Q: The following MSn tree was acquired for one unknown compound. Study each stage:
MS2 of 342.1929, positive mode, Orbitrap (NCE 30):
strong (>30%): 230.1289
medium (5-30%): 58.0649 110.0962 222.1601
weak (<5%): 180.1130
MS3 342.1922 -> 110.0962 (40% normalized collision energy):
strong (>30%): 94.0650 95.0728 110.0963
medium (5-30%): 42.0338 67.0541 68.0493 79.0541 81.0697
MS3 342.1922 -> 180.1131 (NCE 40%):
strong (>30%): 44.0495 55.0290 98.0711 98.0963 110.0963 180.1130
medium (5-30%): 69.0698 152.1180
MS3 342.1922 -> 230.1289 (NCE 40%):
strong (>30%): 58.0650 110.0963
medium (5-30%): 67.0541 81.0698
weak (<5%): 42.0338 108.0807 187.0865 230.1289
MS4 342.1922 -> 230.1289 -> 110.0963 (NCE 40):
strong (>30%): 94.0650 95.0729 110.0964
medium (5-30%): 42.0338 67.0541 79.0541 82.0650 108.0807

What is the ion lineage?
C18H24N5O2+ -(C11H12N4O2)-> C7H12N+
C18H24N5O2+ -(C9H10N2O)-> C9H14N3O+
C18H24N5O2+ -(C5H8N2O)-> C13H16N3O+ -(C6H4N2O)-> C7H12N+
adduct	[M+H]+
formula	C18H23N5O2
smiles	CC(C)c1noc(CN2CCCC(COc3cc(C#N)ccn3)C2)n1
